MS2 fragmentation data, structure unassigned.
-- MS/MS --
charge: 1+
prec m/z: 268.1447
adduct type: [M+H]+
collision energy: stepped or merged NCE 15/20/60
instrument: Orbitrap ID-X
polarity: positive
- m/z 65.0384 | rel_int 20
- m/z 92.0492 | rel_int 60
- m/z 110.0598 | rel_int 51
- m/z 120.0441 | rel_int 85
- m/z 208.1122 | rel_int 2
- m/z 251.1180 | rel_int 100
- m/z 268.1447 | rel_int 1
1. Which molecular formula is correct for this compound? C16H17N3O
2. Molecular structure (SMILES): Cc1cncc(C(=O)NC2Cc3ccccc3C2N)c1
3. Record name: N-[(1R,2R)-1-amino-2,3-dihydro-1H-inden-2-yl]-5-methylpyridine-3-carboxamide
